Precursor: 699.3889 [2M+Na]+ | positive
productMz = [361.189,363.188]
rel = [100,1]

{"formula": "C21H26N2O2", "precursor_ion": "C42H52N4NaO4+", "fragments": "361.189 C21H26N2NaO2+", "instrument": "Bruker timsTOF Pro 2", "collision_energy": "20/40/60 eV combined", "ccs": "266.3"}
